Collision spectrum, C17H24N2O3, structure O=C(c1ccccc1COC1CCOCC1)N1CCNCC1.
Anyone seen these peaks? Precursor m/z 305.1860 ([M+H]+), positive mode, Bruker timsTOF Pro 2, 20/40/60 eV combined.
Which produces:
{305.1862, 0.105};{203.1182, 1.000};{160.0759, 0.186};{135.0443, 0.961};{132.0447, 0.077};{119.0495, 0.560};{91.0547, 0.364};{87.0922, 0.100}
Ion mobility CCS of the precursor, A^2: 170.3
